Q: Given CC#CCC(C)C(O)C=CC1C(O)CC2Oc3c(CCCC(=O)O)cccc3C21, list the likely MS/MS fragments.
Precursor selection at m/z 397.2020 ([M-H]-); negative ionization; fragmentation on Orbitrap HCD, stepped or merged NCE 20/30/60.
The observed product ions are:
146.0734 (rel. 7) "C10H10O-", 159.0811 (rel. 4) "C11H11O-", 196.0888 (rel. 5) "C14H12O-", 218.0944 (rel. 4) "C13H14O3-", 225.1280 (rel. 14) "C16H17O-", 243.1385 (rel. 12) "C16H19O2-", 246.0892 (rel. 18) "C14H14O4-", 251.1070 (rel. 4) "C17H15O2-", 269.1176 (rel. 47) "C17H17O3-", 287.1280 (rel. 15) "C17H19O4-", 317.1899 (rel. 15) "C23H25O-", 335.1633 (rel. 5) "C22H23O3-", 335.2014 (rel. 4) "C23H27O2-", 361.1793 (rel. 27) "C24H25O3-", 379.1899 (rel. 12) "C24H27O4-", 397.2006 (rel. 100) "C24H29O5-"
